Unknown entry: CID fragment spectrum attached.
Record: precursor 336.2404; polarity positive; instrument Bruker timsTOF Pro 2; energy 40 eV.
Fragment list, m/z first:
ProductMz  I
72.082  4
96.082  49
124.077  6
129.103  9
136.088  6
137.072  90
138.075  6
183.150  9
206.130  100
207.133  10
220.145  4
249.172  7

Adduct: [M+H]+
Formula: C17H29N5O2
Smiles: CCCNC(=O)CN1CCC(NC(=O)c2cc(C(C)C)[nH]n2)CC1
